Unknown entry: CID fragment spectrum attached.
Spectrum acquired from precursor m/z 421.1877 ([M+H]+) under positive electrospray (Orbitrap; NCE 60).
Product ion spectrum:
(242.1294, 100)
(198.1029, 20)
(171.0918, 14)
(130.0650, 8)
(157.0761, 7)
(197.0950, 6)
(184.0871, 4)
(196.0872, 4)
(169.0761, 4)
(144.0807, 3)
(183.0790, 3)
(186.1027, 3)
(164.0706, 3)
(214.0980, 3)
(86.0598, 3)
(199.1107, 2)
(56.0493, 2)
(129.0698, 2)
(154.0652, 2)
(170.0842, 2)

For [M+H]+ the neutral molecule weighs 421.1877 - 1.0073 = 420.1804.
Formula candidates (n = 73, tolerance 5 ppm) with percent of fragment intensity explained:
C16H24N10O2S 0.0 ppm, 100%
C20H25FN4O5 -1.1 ppm, 100%
C14H26FN8O4P +1.3 ppm, 99%
C23H24N4O4 +1.6 ppm, 100%
C21H26F2N4OS +2.1 ppm, 98%
Candidate C23H24N4O4 preferred (+1.6 ppm, RDBE 14); candidates such as C16H24N10O2S achieve the same coverage only with more heteroatom kinds.
My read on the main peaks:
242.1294 C14H16N3O+, loss of C9H9NO3
198.1029 C12H12N3+, loss of C11H13NO4
196.0872 C12H10N3+, loss of C11H15NO4
184.0871 C11H10N3+, loss of C12H15NO4
169.0761 C11H9N2+, loss of C12H16N2O4
157.0761 C10H9N2+, loss of C13H16N2O4
130.0650 C9H8N+, loss of C14H17N3O4
Hence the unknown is O=C(Cn1cc(-c2ccccc2)c(N2CCOCC2)n1)Nc1ccc2c(c1)OCCO2, corresponding to C23H24N4O4.
